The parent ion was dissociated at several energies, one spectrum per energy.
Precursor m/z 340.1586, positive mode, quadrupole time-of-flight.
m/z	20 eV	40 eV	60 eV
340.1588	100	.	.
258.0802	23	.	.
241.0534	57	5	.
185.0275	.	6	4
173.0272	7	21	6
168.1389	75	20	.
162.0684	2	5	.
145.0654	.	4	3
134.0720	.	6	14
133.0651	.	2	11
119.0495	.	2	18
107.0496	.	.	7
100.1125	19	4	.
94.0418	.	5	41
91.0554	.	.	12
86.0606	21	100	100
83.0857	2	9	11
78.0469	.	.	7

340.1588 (C17H26NO4S+) dominates at low energy and 86.0606 (C4H8NO+) at high energy.
Question: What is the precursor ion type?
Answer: [M+H]+
Question: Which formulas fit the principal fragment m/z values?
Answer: 258.0802 C11H16NO4S+; 241.0534 C11H13O4S+; 173.0272 C7H9O3S+; 168.1389 C10H18NO+; 134.0720 C9H10O+; 133.0651 C9H9O+; 119.0495 C8H7O+; 100.1125 C6H14N+
Question: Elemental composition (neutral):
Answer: C17H25NO4S
Question: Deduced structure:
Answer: c1(OCCCC(=O)NC2CCCCC2)ccc(S(C)(=O)=O)cc1
